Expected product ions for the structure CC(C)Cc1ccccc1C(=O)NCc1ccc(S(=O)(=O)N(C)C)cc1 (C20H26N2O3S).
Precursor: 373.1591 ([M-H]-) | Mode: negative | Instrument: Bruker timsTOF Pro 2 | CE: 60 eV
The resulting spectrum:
**S (> 30 %)** 102.035 [C7H4N-], 104.051 [C7H6N-], 108.012 [C2H6NO2S-], 120.045 [C7H6NO-], 139.994 [C6H4O2S-], 165.997 [C7H4NO2S-]
**M (5–30 %)** 168.013 [C7H6NO2S-], 184.044 [C8H10NO2S-]
CCS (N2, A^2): 193.7
